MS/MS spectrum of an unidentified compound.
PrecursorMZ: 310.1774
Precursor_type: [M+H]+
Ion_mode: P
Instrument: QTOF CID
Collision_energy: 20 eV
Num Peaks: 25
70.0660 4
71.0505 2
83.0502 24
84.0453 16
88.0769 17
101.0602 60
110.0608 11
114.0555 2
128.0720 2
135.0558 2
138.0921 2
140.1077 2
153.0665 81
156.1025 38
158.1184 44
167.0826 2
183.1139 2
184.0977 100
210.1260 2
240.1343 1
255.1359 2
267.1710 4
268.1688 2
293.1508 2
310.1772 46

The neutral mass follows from [M+H]+ as 310.1774 - 1.0073 = 309.1701 Da.
Mass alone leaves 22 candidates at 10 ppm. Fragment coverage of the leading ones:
C15H23N3O4 +4.1 ppm, 96%
C10H24ClN7O2 +6.9 ppm, 72%
C9H24N7O3P +7.4 ppm, 75%
C11H25FN5O2P -9.3 ppm, 72%
C12H25ClFN5O -9.8 ppm, 55%
The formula C15H23N3O4 best accounts for the observed fragments, at +4.1 ppm and RDBE 6.
Fragment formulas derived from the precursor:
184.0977 C9H14NO3+, loss of C6H10N2O
158.1184 C8H16NO2+, loss of C7H8N2O2
156.1025 C8H14NO2+, loss of C7H10N2O2
153.0665 C7H9N2O2+, loss of C8H15NO2
101.0602 C5H9O2+, loss of C10H15N3O2
88.0769 C4H10NO+, loss of C11H14N2O3
83.0502 C5H7O+, loss of C10H17N3O3
These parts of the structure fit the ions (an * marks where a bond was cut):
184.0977 *C(=O)N1CC(C)OC2(CCOC2)C1
158.1184 *N1CC(C)OC2(CCOC2)C1
156.1025 *N1CC(C)OC2(CCOC2)C1
153.0665 *C(=O)Nc1c(CC)noc1C
Identification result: N-(3-ethyl-5-methyl-1,2-oxazol-4-yl)-7-methyl-2,6-dioxa-9-azaspiro[4.5]decane-9-carboxamide (C15H23N3O4) with SMILES CCc1noc(C)c1NC(=O)N1CC(C)OC2(CCOC2)C1.
